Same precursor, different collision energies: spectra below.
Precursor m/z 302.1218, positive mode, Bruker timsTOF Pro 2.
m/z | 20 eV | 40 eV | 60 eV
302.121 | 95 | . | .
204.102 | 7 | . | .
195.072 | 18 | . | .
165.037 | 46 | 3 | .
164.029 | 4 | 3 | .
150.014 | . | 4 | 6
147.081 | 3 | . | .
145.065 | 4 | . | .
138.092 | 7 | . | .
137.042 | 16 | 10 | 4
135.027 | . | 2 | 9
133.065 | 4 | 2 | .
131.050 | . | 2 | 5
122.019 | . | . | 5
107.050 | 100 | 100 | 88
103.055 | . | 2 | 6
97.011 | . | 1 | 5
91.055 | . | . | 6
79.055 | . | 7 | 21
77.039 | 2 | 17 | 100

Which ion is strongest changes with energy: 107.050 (C7H7O+) at the low end, 77.039 (C6H5+) at the high end.
- Anyone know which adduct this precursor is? [M+H]+
- Fragment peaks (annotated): 195.072 C10H13NOS+, 165.037 C9H9OS+, 137.042 C8H9S+, 107.050 C7H7O+, 79.055 C6H7+, 77.039 C6H5+
- Formula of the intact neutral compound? C17H19NO2S
- Putative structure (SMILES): c1ccc(O)cc1CN(C)C(=O)C1CC1c1ccc(C)s1
